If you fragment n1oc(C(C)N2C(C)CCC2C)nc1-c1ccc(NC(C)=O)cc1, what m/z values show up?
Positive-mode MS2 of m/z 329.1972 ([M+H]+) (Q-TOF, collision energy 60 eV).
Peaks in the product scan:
M/Z,int
70.066,89
83.086,133
84.081,31
126.128,1000
